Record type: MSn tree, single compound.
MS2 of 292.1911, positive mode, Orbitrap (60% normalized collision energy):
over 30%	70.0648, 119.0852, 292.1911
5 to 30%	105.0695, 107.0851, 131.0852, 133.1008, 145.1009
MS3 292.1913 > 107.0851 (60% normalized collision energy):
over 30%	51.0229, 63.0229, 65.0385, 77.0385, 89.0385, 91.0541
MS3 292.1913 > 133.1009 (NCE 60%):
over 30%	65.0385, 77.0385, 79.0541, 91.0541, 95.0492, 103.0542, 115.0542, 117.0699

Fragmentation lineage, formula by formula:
C17H26NO3+ -(C9H15NO3)-> C8H11+
C17H26NO3+ -(C7H13NO3)-> C10H13+
{"adduct": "[M+H]+", "formula": "C17H25NO3", "np_class": "Alkaloids / Ornithine alkaloids", "name": "2-Oxostenine", "smiles": "CCC1C2CCCCN3C(=O)CC(C4C(C)C(=O)OC14)C23", "main_genus": "Stemona"}
